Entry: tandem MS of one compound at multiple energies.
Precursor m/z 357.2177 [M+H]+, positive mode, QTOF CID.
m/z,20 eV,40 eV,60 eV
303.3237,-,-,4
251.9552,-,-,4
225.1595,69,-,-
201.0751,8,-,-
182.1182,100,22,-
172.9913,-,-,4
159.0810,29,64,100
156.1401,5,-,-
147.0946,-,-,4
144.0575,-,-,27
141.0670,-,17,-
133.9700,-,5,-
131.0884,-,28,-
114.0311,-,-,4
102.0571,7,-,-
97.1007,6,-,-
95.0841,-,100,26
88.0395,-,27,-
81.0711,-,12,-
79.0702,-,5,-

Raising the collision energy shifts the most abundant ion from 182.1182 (C10H16NO2+) to 159.0810 (C11H11O+).
{"fragments": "225.1595 C12H21N2O2+; 182.1182 C10H16NO2+; 159.0810 C11H11O+; 144.0575 C10H8O+; 141.0670 C6H9N2O2+; 95.0841 C7H11+; 88.0395 C3H6NO2+; 81.0711 C6H9+", "formula": "C21H28N2O3", "smiles": "Cc1c(C(C)NC(=O)N2CCOCC(C3CCC3)C2)oc2ccccc12"}
